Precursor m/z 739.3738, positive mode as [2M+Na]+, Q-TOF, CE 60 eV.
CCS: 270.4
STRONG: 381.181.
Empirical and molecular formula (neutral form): C18H23FN6O.
